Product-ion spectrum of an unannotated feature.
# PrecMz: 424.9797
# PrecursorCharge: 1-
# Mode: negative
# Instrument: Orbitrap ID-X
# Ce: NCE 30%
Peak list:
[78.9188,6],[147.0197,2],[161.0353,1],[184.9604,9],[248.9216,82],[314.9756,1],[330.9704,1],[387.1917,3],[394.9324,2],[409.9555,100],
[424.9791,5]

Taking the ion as [M-H]-, the neutral mass is 424.9797 + 1.0073 = 425.9870 Da.
The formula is C16H15BrN2O5S (-3.6 ppm, RDBE 10).
The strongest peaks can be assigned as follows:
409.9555 C15H11BrN2O5S-, loss of a methyl radical (CH3)
248.9216 C7H6BrO3S-, loss of C9H8N2O2
184.9604 C7H6BrO-, loss of C9H8N2O4S
78.9188 Br-, loss of C16H14N2O5S; bromide
Hence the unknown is COc1cc2onc(C)c2cc1NS(=O)(=O)c1cc(Br)ccc1OC, corresponding to C16H15BrN2O5S.
